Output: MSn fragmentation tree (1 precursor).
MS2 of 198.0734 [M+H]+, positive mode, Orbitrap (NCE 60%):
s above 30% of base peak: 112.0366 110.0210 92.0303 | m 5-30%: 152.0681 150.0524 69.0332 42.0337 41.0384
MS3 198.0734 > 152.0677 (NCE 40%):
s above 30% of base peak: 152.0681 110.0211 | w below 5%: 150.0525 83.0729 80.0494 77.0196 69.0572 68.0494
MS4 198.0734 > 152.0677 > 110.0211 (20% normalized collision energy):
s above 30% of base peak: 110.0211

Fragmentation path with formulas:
C7H11F3NO2+ -(CH2O2)-> C6H9F3N+ -(C3H6)-> C3H3F3N+
Q: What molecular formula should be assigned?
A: C7H10F3NO2
Q: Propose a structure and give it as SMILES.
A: FC(F)(F)CN1CCC(C(=O)O)C1
